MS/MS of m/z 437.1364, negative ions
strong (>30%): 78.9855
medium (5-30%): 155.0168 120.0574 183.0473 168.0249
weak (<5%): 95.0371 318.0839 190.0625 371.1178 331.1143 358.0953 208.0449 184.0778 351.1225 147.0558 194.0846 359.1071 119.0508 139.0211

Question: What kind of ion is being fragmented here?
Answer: [M+HCOO]-
Question: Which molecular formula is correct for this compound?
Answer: C17H23F3N2O3S
Question: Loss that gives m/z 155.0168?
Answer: C11H17F3N2O3
Question: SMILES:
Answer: CCc1ccc(C(=O)NC2CCCN(CC(F)(F)F)C2)cc1S(C)(=O)=O
Question: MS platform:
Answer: Bruker timsTOF Pro 2
Question: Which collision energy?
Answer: 60 eV
Question: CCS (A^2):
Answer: 201.3
